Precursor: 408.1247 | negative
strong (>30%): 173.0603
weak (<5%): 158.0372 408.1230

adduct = [M-H]-
candidate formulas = C23H20FNO5 (-1.4 ppm), C14H22F3N7S2 (-2.6 ppm), C12H22ClFN9O2P (+3.2 ppm); 81 CHNOPSFCl formulas within 5 ppm
formula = C23H20FNO5
smiles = C1N(C(=O)c2ccc(F)cc2)CC1(COc1ccc2cc(OC)ccc2c1)C(=O)O
instrument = Orbitrap ID-X
collision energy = NCE 15
